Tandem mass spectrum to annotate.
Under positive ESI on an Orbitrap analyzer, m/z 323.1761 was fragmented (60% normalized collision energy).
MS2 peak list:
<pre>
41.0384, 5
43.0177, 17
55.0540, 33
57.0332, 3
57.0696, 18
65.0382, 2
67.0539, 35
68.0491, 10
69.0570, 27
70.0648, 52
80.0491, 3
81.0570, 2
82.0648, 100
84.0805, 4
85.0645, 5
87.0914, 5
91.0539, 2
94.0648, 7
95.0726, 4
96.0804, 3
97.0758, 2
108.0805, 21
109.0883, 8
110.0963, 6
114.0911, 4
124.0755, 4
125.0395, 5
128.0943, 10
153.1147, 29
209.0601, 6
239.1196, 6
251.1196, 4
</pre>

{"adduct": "[M+H]+", "neutral_mass": "322.1693", "precursor_ion": "C17H24FN2O3+", "fragments": "153.1147 C9H15NO+, 108.0805 C7H10N+, 82.0648 C5H8N+, 70.0648 C4H8N+, 69.0570 C4H7N+, 67.0539 C5H7+, 57.0696 C4H9+, 55.0540 C4H7+", "formula": "C17H23FN2O3", "groups": "amide, tertiary amine, benzene ring, pyrrolidine, aryl fluoride", "smiles": "C1CC(NC(=O)COc2ccc(F)cc2)CN1C1CCOCC1"}
